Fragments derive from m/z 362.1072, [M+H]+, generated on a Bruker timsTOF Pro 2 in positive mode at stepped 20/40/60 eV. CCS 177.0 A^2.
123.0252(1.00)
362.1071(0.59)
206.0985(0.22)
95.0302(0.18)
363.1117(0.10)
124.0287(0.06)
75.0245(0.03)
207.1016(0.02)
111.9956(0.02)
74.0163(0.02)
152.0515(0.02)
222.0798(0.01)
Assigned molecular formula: C18H17ClFN3O2
Compound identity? 4-chloro-N-[1-(2-fluorobenzoyl)piperidin-4-yl]pyridine-2-carboxamide
Suggested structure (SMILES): O=C(NC1CCN(C(=O)c2ccccc2F)CC1)c1cc(Cl)ccn1
